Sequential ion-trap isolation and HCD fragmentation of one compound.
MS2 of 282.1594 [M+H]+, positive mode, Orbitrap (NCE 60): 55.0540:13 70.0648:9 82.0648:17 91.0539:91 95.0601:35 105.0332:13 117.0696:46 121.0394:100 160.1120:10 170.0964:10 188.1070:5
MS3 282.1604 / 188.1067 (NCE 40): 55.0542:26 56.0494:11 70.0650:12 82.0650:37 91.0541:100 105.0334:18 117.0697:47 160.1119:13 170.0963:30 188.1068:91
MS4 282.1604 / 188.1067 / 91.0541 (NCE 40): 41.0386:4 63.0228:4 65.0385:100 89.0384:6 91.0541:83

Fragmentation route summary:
C17H20N3O+, minus C5H6N2 gives C12H14NO+, minus C5H7NO gives C7H7+
Question: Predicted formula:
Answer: C17H19N3O
Question: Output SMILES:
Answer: O=C(Nc1ccncc1)N1CCCCC1c1ccccc1
